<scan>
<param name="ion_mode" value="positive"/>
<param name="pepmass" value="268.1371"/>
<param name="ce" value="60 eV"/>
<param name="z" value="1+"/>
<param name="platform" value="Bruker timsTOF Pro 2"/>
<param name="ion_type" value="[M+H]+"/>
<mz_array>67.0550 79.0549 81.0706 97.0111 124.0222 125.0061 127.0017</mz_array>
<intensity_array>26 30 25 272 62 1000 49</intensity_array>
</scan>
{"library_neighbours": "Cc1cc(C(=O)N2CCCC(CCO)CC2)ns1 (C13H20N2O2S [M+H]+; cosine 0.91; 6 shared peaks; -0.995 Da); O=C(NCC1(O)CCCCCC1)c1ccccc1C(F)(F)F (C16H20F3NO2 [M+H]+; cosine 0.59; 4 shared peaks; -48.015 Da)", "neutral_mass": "267.1293", "candidate_formulas": "C7H21N7S2 (-0.6 ppm), C14H21NO2S (+2.0 ppm), C11H22FNO3S (-2.3 ppm), C9H22ClN5S (+5.2 ppm), C11H19F2NO4 (+6.0 ppm); 10 CHNOPSFCl formulas within 10 ppm", "formula": "C14H21NO2S", "fragments": "125.0061 C6H5OS+; 124.0222 C6H6NS+; 97.0111 C5H5S+; 79.0549 C6H7+", "smiles": "Cc1ccc(C(=O)NC2CC(C)(C)OC2(C)C)s1"}
